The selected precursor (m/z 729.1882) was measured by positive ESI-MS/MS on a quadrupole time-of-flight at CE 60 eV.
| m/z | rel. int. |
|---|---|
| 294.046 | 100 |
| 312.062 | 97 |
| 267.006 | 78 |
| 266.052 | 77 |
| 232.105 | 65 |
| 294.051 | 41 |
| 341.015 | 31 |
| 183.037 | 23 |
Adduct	[2M+Na]+
Formula	C16H14F3N3O3
Smiles	Cc1cc(-c2nc(-c3ccc(OC(C)C)cc3C(F)(F)F)no2)no1
